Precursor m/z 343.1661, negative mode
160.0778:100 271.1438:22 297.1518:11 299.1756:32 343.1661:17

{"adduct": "[M-H]-", "formula": "C19H24N2O4", "precursor_ion": "C19H23N2O4-", "fragments": "299.1756 C18H23N2O2-; 271.1438 C16H19N2O2-; 160.0778 C10H10NO-", "neutral_losses": "CO2 (carbon dioxide) to 299.1756", "smiles": "O=C(O)CCC1CCCN(C(=O)c2ccc(N3CCCC3=O)cc2)C1", "instrument": "Bruker timsTOF Pro 2", "collision_energy": "40 eV", "ccs": "194.1"}
